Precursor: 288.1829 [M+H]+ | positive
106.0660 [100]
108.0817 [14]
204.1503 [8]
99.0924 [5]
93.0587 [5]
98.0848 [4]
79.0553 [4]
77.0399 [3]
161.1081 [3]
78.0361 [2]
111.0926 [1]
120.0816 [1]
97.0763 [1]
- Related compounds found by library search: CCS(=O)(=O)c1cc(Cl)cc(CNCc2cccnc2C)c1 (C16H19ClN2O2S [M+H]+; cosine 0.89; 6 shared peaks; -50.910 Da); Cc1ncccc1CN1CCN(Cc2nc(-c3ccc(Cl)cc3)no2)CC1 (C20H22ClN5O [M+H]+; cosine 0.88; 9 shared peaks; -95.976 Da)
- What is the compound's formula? C15H21N5O
- Give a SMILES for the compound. Cc1noc(C2CN(Cc3cccnc3C)CCN2C)n1
- Instrument: Bruker timsTOF Pro 2
- CE: 40 eV
- Collision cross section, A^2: 165.0
